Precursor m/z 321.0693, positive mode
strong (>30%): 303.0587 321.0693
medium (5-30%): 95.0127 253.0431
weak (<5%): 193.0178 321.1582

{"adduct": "[M+H]+", "formula": "C18H12N2O2S", "rdbe": "14", "smiles": "O=C(Nc1ccccc1-c1nc2ccccc2s1)c1ccco1", "instrument": "Orbitrap ID-X", "collision_energy": "NCE 20%"}
